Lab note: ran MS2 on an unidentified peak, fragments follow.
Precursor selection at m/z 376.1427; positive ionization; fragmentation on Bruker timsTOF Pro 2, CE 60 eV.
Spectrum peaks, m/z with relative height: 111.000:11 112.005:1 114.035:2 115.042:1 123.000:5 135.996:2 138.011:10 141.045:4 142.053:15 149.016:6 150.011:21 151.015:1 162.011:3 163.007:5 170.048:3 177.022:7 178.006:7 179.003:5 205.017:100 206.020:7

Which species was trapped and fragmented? [M+H]+. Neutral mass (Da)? 375.1350. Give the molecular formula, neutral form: C19H22ClN3O3. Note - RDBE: 10. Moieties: amide; benzene ring; pyrazole; aryl chloride. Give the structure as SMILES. O=C(c1cnn(-c2cccc(Cl)c2)c1)N1CCOCC2(CCOCC2)C1.
